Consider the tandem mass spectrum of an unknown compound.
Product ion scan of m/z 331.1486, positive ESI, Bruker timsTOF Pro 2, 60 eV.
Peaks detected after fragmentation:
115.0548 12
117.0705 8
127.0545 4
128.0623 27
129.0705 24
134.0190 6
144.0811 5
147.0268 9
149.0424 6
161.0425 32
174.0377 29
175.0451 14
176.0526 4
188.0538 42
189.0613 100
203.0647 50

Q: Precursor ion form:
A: [M+H]+
Q: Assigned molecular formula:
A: C18H22N2O2S
Q: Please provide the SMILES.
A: Cc1ncsc1-c1ccc(CNC(=O)CCC2CCCO2)cc1
